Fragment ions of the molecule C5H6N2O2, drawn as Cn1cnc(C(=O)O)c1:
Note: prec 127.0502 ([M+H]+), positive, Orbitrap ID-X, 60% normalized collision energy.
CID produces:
           peak_mz  RelativeIntensity                Ion
           127.050                100          C5H7N2O2+
            54.034                 79
            42.034                 43
            81.044                 40            C4H5N2+
            68.013                 17
            52.018                 15             C3H2N+
            66.021                  6            C3H2N2+
           109.040                  5           C5H5N2O+
            40.018                  5
